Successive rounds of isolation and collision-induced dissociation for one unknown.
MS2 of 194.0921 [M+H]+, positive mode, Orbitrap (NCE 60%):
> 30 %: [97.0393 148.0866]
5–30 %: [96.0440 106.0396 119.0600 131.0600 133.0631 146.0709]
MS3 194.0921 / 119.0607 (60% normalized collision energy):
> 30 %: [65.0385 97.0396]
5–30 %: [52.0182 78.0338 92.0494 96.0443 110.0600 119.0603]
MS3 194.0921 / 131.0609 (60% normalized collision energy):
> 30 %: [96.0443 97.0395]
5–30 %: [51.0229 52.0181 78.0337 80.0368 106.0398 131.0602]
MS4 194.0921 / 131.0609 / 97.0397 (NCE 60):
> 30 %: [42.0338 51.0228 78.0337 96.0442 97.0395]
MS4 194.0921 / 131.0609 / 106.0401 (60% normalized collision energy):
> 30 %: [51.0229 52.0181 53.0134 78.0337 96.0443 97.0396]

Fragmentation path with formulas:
C9H12N3O2+, minus C2H5NO2 gives C7H7N2+
C9H12N3O2+, minus CH5NO2 gives C8H7N2+
Q: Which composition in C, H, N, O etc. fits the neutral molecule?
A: C9H11N3O2
Q: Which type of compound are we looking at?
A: Organic acids and derivatives > Carboxylic acids and derivatives
Q: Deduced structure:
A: O=C(O)C1CCCN1c1ncccn1
